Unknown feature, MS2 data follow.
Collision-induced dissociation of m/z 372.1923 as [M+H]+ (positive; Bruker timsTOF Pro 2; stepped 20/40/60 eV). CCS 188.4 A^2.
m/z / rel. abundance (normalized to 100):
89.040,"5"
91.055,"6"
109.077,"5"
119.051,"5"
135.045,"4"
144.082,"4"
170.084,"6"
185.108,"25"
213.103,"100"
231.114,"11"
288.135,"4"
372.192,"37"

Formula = C20H25N3O4
Smiles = Cc1cc(C)n(Cc2cccc(C(=O)N(CC(=O)O)C3CCOCC3)c2)n1
